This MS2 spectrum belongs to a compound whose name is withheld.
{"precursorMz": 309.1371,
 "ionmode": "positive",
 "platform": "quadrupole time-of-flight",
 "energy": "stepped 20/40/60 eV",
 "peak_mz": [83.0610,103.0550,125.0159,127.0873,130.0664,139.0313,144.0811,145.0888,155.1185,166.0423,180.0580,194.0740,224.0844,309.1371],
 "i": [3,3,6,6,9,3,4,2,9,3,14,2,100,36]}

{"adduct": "[M+H]+", "formula": "C16H21ClN2O2", "groups": "amide; tertiary amine; benzene ring; morpholine; aryl chloride", "smiles": "C1CC1NC(=O)C(C)N1CCOC(c2ccccc2Cl)C1"}
